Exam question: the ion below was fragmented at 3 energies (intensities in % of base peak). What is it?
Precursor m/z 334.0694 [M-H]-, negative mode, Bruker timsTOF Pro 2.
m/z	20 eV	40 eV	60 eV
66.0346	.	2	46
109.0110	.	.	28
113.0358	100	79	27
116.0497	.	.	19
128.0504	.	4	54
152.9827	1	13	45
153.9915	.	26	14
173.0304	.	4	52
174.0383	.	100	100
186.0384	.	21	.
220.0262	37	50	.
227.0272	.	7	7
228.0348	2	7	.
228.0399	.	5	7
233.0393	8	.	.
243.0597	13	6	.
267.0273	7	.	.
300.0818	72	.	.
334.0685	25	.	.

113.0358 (C4H5N2O2-) is most intense at low collision energy but is overtaken by 174.0383 (C10H8NS-) at high collision energy.
Identify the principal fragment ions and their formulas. 300.0818 C15H14N3O2S-, 243.0597 C13H11N2OS-, 220.0262 C11H10NS2-, 186.0384 C11H8NS-, 174.0383 C10H8NS-, 173.0304 C10H7NS-, 153.9915 C7H6S2-, 152.9827 C7H5S2-
Formula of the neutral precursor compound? C15H17N3O2S2
Molecular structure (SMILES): C1SCCc2c1sc(-n1cccc1)c2C(=O)NCC(=O)NC
Name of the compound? N-methyl-2-{[2-(1H-pyrrol-1-yl)-4H,5H,7H-thieno[2,3-c]thiopyran-3-yl]formamido}acetamide
